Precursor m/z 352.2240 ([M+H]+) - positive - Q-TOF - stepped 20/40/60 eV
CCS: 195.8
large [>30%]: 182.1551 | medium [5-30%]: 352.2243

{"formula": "C18H29N3O4", "fragments": "182.1551 C11H20NO+", "smiles": "COC1(c2nnc(CN3CCC4(CCC(O)CC4)CC3)o2)CCOC1"}
